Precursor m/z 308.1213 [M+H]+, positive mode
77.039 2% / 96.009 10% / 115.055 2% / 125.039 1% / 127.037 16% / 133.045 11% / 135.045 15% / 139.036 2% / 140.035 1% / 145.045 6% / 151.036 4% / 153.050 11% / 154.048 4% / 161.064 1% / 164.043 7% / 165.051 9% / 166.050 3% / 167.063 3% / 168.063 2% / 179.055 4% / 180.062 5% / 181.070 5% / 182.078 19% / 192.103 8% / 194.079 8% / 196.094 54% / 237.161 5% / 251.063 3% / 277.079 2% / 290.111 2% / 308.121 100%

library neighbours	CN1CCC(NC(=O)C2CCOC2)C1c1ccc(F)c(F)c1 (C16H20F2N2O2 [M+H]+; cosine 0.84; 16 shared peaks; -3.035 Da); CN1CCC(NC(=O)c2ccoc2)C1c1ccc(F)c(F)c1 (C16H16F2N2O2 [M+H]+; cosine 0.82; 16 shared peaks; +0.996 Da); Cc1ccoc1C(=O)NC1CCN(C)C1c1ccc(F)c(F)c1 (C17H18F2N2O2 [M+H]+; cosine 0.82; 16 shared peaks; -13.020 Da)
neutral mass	307.1132
formula	C15H15F2N3O2
smiles	CN1CCC(NC(=O)c2ccon2)C1c1ccc(F)c(F)c1
name	N-[2-(3,4-difluorophenyl)-1-methylpyrrolidin-3-yl]-1,2-oxazole-3-carboxamide
instrument	Bruker timsTOF Pro 2
collision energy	stepped 20/40/60 eV
ccs	171.0
